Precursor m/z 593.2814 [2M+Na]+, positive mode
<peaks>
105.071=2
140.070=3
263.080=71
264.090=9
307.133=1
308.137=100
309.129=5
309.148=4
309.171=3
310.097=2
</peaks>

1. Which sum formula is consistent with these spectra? C16H19N3O2
2. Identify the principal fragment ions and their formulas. 308.137 C16H19N3NaO2+; 263.080 C14H12N2NaO2+
3. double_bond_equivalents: 9
4. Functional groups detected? urea; benzene ring; pyridine
5. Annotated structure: c1cc(NC(=O)NCC)c(=O)n(Cc2ccc(C)cc2)c1
6. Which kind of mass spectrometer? Bruker timsTOF Pro 2
7. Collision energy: 20/40/60 eV combined
